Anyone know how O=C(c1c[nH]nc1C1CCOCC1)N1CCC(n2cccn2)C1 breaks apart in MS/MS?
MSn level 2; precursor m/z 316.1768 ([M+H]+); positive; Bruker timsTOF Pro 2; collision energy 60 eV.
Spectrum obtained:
ms2 = {68.050: 7, 70.065: 100, 77.038: 53, 79.054: 69, 80.050: 48, 81.045: 22, 89.039: 13, 95.061: 11, 105.045: 17, 106.065: 93, 107.061: 26, 109.040: 41, 116.050: 28, 118.053: 60, 121.077: 9, 131.062: 8, 132.069: 19, 133.077: 55, 135.055: 14, 138.103: 49}
